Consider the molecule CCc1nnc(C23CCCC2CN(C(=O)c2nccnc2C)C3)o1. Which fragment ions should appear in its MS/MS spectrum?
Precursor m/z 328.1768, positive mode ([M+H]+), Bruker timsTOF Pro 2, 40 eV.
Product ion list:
ms2 = [(93.0450, 100, "C5H5N2+"), (108.0811, 5, "C7H10N+"), (121.0402, 10, "C6H5N2O+"), (150.0665, 4, "C7H8N3O+"), (179.1181, 6, "C10H15N2O+"), (206.1289, 4, "C11H16N3O+"), (272.1506, 3, "C14H18N5O+"), (328.1773, 6, "C17H22N5O2+")]
